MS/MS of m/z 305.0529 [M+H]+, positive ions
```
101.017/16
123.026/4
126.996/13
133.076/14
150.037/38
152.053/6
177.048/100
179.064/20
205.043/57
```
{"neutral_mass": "304.0453", "formula": "C13H12N4OS2", "precursor_ion": "C13H13N4OS2+", "smiles": "Cc1cc(C)c2c(N)c(C(=O)Nc3nccs3)sc2n1", "instrument": "Orbitrap ID-X", "collision_energy": "NCE 60%"}
